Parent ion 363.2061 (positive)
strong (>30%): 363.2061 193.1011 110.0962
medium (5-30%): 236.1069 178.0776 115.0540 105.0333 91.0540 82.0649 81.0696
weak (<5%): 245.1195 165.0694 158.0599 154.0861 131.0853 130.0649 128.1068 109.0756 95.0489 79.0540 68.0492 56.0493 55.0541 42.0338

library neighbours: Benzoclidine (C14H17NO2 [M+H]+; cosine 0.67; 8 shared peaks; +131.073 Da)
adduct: [M+H]+
candidate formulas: C23H26N2O2 (-1.7 ppm), C16H23FN8O (+2.6 ppm), C16H31F4O2P (-2.6 ppm); 21 CHNOPSFCl formulas within 5 ppm
formula: C23H26N2O2
groups: tertiary amine, carbamate, benzene ring, piperidine
name: Solifenacin
smiles: C1C(OC(=O)N2CCc3ccccc3C2c2ccccc2)C2CCN1CC2
instrument: Orbitrap ID-X
collision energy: merged NCE 20/45/60
